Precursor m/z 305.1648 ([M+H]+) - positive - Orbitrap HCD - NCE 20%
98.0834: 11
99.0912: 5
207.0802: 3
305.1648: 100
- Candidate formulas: C20H20N2O (-0.1 ppm), C12H22ClFN6 (-1.1 ppm), C7H19F3N8O2 (-2.6 ppm), C8H23F2N6O2P (-4.3 ppm), C9H23ClF2N6O (-4.8 ppm); 12 CHNOPSFCl formulas within 5 ppm
- Anyone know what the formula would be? C20H20N2O
- Identify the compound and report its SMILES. c1c(N2CCN(C)CC2)c2ccccc2c(=O)c2ccccc12
